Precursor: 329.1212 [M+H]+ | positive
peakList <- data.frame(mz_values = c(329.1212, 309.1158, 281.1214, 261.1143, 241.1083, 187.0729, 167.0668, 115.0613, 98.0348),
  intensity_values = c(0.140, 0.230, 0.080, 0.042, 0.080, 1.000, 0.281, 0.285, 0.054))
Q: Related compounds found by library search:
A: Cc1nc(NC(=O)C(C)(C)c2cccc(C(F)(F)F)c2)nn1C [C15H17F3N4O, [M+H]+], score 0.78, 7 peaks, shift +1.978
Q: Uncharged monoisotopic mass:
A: 328.1147
Q: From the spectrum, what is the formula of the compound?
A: C14H15F3N4O2
Q: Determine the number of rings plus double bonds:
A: 8
Q: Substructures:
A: amide; benzene ring; trifluoromethyl
Q: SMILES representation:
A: CC(C)(C(=O)NCc1n[nH]c(=O)[nH]1)c1cccc(C(F)(F)F)c1
Q: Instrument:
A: Orbitrap ID-X
Q: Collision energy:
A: NCE 20
